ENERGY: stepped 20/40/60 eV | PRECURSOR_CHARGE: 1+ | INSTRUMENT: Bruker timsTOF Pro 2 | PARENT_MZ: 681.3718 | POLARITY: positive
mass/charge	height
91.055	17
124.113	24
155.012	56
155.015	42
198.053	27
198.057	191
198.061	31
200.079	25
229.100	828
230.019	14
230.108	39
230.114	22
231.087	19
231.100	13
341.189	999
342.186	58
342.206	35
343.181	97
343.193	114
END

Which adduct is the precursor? [2M+H]+
Predicted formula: C17H28N2O3S
Formula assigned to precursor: C34H57N4O6S2+
Interpreted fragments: 341.189 C17H29N2O3S+; 229.100 C10H17N2O2S+; 198.057 C9H12NO2S+; 155.015 C7H7O2S+
Predicted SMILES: CN(Cc1cccc(S(=O)(=O)N(C)C)c1)C1(CO)CCCCC1
